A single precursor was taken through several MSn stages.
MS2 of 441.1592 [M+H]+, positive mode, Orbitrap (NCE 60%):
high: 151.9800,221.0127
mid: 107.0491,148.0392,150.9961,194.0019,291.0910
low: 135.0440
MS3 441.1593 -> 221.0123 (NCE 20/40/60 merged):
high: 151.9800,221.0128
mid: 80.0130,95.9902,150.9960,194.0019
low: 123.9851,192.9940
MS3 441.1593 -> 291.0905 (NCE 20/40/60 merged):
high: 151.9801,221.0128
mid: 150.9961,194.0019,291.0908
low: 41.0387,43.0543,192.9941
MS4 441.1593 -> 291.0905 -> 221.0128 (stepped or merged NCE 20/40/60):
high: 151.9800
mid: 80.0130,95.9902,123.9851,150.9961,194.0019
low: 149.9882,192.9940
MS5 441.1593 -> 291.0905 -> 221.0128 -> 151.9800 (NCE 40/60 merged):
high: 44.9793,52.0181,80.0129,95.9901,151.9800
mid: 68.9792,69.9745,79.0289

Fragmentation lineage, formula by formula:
C22H25N4O4S+ -(C14H20O2)-> C8H5N4O2S+
C22H25N4O4S+ -(C9H10O2)-> C13H15N4O2S+ -(C5H10)-> C8H5N4O2S+
Give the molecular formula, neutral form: C22H24N4O4S
Any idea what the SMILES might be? CCOc1ccc(C(=O)Cn2nc3n(CCC(C)C)c(=O)c4sccc4n3c2=O)cc1
